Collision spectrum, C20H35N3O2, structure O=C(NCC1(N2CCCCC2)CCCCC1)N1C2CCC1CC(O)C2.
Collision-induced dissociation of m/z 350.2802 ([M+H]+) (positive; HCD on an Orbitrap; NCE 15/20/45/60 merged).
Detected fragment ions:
(67.0542, 5) C5H7+;(82.0651, 3) C5H8N+;(86.0964, 33) C5H12N+;(91.0542, 15) C7H7+;(93.0699, 100) C7H9+;(95.0492, 5) C6H7O+;(95.0855, 5) C7H11+;(110.0601, 5) C6H8NO+;(111.0805, 4) C7H11O+;(112.0757, 3) C6H10NO+;(128.1071, 9) C7H14NO+;(136.0759, 13) C8H10NO+;(154.0864, 48) C8H12NO2+;(223.1807, 11) C13H23N2O+;(265.1915, 35) C15H25N2O2+;(350.2797, 72) C20H36N3O2+
